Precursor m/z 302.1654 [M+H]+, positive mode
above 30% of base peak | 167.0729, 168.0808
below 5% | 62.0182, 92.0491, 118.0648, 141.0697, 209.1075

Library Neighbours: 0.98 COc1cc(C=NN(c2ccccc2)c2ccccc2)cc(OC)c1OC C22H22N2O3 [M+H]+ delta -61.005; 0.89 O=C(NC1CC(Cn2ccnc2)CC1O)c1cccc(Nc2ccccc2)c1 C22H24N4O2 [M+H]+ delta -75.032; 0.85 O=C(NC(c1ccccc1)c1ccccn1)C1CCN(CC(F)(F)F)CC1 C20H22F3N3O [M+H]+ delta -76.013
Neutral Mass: 301.1579
Formula: C20H19N3
Smiles: CC(=NN(c1ccccc1)c1ccccc1)c1ccc(N)cc1
Instrument: Orbitrap ID-X
Collision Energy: NCE 60
